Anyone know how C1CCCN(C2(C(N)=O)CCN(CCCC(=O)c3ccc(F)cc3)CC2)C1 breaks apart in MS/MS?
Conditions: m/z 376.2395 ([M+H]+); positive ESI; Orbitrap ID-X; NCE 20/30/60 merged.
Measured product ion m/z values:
Intense (>30%): 98.0598 123.0239 165.0710 291.1501 376.2393
Moderate (5-30%): 55.0540 194.0975 262.1233 331.2179
Faint (<5%): 44.0129 44.0493 70.0648 138.1277
